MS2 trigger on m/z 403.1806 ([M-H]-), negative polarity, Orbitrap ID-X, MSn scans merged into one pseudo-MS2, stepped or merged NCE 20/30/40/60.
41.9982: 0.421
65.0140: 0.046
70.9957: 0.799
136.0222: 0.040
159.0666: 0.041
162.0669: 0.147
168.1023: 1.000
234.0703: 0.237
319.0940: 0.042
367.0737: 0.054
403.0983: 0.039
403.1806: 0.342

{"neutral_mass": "404.1882", "formula": "C20H28N4O3S", "fragments": "234.0703 C11H12N3OS-; 168.1023 C9H14NO2-; 41.9982 CNO-", "smiles": "s1c(-c2c(C)c(C)nn(C)c2=O)nc(C)c1C(=O)NCC(O)C1CCCCC1"}
